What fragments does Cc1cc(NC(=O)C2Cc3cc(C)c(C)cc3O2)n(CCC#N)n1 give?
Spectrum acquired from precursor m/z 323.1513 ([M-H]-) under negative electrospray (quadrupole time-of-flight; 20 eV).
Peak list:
(96.056,0.15)
(122.036,0.12)
(147.082,0.02)
(270.126,1.00)
CCS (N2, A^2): 193.4
